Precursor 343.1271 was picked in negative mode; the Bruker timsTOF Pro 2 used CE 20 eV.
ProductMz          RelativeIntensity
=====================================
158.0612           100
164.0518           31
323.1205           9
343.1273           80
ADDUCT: [M-H]-
CANDIDATE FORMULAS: C21H22ClFO (+0.2 ppm), C19H18F2N2O2 (+2.2 ppm), C13H28O6S2 (+4.8 ppm), C11H26Cl2N6S (+7.9 ppm); 72 CHNOPSFCl formulas within 10 ppm
FORMULA: C19H18F2N2O2
FRAGMENTS: 323.1205 C19H16FN2O2-; 164.0518 C9H7FNO-; 158.0612 C10H8NO-
SMILES: CC(NC(=O)CCc1ccc(F)cc1F)c1ccc2c(c1)CC(=O)N2
NAME: 3-(2,4-difluorophenyl)-N-[1-(2-oxo-2,3-dihydro-1H-indol-5-yl)ethyl]propanamide
